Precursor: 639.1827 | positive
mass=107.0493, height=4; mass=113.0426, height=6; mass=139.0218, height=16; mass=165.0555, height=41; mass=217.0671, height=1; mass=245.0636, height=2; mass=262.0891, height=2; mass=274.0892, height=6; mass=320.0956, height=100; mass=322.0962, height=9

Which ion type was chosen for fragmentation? [2M+H]+. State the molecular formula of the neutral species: C16H17NO4S. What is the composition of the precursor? C32H35N2O8S2+. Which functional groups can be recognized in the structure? carboxylic acid; amide; benzene ring; thiophene. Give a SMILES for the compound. Cc1scc(C(=O)NCc2cccc(OCC(=O)O)c2)c1C. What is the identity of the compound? 2-(3-{[(4,5-dimethylthiophen-3-yl)formamido]methyl}phenoxy)acetic acid. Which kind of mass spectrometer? Bruker timsTOF Pro 2. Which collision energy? 20/40/60 eV combined. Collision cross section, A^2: 235.4.
